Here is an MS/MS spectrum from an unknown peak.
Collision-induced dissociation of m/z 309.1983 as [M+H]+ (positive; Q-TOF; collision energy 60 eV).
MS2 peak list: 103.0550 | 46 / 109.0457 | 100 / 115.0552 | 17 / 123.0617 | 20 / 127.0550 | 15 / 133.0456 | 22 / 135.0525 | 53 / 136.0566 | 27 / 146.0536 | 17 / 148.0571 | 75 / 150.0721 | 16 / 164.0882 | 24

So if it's [M+H]+, the molecule itself is 309.1983 - 1.0073 = 308.1910 Da.
With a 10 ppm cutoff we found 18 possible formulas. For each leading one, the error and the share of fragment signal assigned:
C17H25FN2O2 +3.3 ppm, 84%
C12H28N4O3S +9.1 ppm, 45%
C22H25F -9.8 ppm, 55%
Annotation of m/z 148.0571 as C9H7FN+ requires C17H25FN2O2; C22H25F cannot supply it.
Formula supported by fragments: C17H25FN2O2, +3.3 ppm, RDBE 6.
My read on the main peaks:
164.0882 C10H11FN+, loss of C7H15NO2
148.0571 C9H7FN+, loss of C8H19NO2
136.0566 C8H7FN+, loss of C9H19NO2
133.0456 C9H6F+, loss of C8H20N2O2
109.0457 C7H6F+, loss of C10H20N2O2; fluorobenzyl
Annotated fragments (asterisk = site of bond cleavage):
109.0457 *C(*)c1cccc(F)c1
The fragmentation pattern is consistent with CC(C)C(C)NC(=O)CN1CCOC(c2cccc(F)c2)C1, formula C17H25FN2O2.
